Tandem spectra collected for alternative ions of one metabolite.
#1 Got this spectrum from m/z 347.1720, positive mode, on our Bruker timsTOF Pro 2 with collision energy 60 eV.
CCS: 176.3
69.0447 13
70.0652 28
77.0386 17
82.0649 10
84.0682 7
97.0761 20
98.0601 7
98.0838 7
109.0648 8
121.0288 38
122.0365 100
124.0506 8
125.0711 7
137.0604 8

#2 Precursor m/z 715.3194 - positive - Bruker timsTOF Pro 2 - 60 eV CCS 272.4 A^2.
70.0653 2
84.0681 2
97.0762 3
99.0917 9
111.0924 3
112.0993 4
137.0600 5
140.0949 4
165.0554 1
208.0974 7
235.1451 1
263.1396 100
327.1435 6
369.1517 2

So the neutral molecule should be 346.1647 from 347.1720 as [M+H]+; 346.1651 from 715.3194 as [2M+Na]+.
1. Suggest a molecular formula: C17H22N4O4
2. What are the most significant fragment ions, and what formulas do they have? from the [M+H]+ precursor, 122.0365 C5H4N3O+; 121.0288 C7H5O2+; 97.0761 C5H9N2+; 77.0386 C6H5+; 70.0652 C4H8N+
3. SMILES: COc1ccccc1OCC(=O)N1CCN(Cc2noc(C)n2)CC1
4. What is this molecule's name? 2-(2-methoxyphenoxy)-1-{4-[(5-methyl-1,2,4-oxadiazol-3-yl)methyl]piperazin-1-yl}ethan-1-one
